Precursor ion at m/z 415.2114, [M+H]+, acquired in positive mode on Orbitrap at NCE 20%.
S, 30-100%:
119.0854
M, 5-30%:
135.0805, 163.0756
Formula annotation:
C24H30O6
Fragment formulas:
163.0756 C10H11O2+, 135.0805 C9H11O+, 119.0854 C9H11+
Loss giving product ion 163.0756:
C14H20O4
Can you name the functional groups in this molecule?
ester, lactone, ketone, methoxy, epoxide, steroid-type tetracycle
Canonical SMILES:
COC(=O)C1CC2=CC(=O)CCC2(C)C23OC2CC2(C)C(CCC24CCC(=O)O4)C13
What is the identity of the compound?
Eplerenone
